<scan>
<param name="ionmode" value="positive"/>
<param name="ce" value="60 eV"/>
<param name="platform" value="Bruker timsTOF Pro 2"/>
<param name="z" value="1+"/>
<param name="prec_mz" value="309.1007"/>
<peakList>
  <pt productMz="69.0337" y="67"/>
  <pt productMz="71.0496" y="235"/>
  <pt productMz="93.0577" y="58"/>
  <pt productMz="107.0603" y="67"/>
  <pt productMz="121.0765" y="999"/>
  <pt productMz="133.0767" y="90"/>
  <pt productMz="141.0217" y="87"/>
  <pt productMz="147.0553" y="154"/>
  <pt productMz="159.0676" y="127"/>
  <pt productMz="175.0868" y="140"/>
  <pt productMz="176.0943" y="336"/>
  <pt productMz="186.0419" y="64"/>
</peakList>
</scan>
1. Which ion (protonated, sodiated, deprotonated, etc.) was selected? [M+H]+
2. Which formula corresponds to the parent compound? C15H17ClN2O3
3. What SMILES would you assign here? O=C(Nc1ccc(N2CCCC2=O)c(Cl)c1)C1CCCO1
